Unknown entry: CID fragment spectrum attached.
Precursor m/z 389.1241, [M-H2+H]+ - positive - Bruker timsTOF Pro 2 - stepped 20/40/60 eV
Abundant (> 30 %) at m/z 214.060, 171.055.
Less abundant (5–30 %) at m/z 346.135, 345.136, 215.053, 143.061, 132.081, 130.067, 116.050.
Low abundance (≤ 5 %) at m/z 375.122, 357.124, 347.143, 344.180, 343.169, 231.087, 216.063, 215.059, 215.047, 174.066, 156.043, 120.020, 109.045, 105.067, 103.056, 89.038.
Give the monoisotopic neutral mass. 390.1328. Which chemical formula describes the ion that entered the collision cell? C21H17N4O4+. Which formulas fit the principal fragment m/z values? 345.136 C20H17N4O2+; 214.060 C11H8N3O2+; 171.055 C10H7N2O+; 143.061 C9H7N2+; 132.081 C9H10N+; 130.067 C9H8N+; 120.020 C5H2N3O+; 116.050 C8H6N+. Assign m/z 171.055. C10H7N2O+. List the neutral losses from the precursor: CO2 (carbon dioxide) to 345.136. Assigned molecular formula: C21H18N4O4. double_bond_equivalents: 15. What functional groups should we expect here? carboxylic acid; amide; benzene ring; pyrazole. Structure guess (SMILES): NC(=O)c1cc(C(=O)N2Cc3ccccc3CC2C(=O)O)nn1-c1ccccc1.
